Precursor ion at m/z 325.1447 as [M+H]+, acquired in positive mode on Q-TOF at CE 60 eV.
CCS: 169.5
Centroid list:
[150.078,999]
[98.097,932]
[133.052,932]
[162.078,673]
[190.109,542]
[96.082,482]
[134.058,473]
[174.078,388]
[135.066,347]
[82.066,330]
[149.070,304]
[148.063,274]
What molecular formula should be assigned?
C13H20N6O2S
SMILES:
Cn1ncc2c(NCC3CCN(S(C)(=O)=O)CC3)ncnc21
